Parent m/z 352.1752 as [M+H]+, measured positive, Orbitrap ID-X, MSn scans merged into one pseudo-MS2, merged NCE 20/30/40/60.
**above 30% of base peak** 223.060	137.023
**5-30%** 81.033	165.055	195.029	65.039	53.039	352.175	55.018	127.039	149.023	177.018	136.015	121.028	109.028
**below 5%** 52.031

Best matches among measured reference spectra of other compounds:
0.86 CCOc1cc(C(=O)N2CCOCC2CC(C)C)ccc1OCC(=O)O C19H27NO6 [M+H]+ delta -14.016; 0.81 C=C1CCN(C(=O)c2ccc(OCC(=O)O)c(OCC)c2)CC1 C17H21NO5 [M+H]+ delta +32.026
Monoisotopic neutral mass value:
351.1682
Formula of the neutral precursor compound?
C18H25NO6
Functional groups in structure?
carboxylic acid, amide, benzene ring
Give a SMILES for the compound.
C1CCOC(CN(C)C(=O)c2ccc(OCC(=O)O)c(OCC)c2)C1
